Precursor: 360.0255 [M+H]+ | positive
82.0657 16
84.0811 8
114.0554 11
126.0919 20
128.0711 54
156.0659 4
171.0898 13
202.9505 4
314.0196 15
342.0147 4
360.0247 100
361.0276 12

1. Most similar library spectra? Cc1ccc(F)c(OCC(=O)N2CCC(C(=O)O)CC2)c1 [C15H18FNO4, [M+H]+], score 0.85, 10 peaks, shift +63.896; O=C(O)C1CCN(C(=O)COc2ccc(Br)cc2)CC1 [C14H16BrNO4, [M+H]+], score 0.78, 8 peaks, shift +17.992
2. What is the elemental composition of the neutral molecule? C14H15BrFNO4
3. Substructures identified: carboxylic acid; amide; benzene ring; piperidine; aryl fluoride; aryl bromide
4. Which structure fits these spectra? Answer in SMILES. O=C(O)C1CCN(C(=O)COc2ccc(Br)cc2F)CC1
5. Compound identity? 1-[2-(4-bromo-2-fluorophenoxy)acetyl]piperidine-4-carboxylic acid
6. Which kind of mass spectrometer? Bruker timsTOF Pro 2
7. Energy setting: 20/40/60 eV combined
